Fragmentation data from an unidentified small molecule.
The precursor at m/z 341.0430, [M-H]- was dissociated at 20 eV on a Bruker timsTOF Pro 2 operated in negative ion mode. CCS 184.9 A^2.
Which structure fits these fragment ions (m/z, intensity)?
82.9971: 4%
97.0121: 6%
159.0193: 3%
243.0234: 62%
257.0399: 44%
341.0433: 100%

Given [M-H]-, one obtains M = 341.0430 + 1.0073 = 342.0503 Da.
Elemental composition C17H14N2O2S2 (+1.8 ppm, RDBE 12), picked from 127 formulas within 10 ppm.
Fragment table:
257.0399 C13H9N2O2S-, loss of C4H4S
243.0234 C12H7N2O2S-, loss of C5H6S
159.0193 C8H3N2O2-, loss of C9H10S2
97.0121 C5H5S-, loss of C12H8N2O2S
82.9971 C4H3S-, loss of C13H10N2O2S
Annotation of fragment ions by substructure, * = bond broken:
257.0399 *C(=O)Nc1ccc(NC(=O)c2sccc2C)cc1
243.0234 *C(=O)Nc1ccc(NC(=O)c2cccs2)cc1
159.0193 *C(=O)Nc1ccc(NC(*)=O)cc1
97.0121 *c1sccc1C
So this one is 3-methyl-N-[4-(thiophene-2-amido)phenyl]thiophene-2-carboxamide, C17H14N2O2S2, with SMILES Cc1ccsc1C(=O)Nc1ccc(NC(=O)c2cccs2)cc1.
